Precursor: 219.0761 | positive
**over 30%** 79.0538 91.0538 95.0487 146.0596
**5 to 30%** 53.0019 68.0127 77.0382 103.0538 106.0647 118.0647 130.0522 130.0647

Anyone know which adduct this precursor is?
[M+H]+
Proposed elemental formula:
C11H10N2O3
Degrees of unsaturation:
8
Structure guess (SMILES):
Cc1ccc(-n2[nH]c(C(=O)O)cc2=O)cc1
Instrument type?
Orbitrap ID-X
Energy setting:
NCE 60
